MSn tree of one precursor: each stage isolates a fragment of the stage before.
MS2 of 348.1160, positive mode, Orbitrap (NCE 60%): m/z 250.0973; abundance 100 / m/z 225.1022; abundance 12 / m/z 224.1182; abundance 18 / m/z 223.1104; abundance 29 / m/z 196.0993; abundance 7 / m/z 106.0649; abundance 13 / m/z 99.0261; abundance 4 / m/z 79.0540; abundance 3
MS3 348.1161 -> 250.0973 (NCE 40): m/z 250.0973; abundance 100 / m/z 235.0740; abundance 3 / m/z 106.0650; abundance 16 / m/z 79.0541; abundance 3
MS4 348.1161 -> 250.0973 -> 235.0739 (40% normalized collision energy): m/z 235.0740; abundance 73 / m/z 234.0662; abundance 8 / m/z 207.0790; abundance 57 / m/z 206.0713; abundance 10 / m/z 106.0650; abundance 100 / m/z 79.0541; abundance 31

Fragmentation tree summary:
C20H18N3OS+ -(C5H6S)-> C15H12N3O+ -(CH3)-> C14H9N3O+
1. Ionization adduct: [M+H]+
2. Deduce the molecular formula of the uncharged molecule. C20H17N3OS
3. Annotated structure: Cc1ccc2nc(-c3ccc(NC(=O)Cc4cccs4)cc3)[nH]c2c1
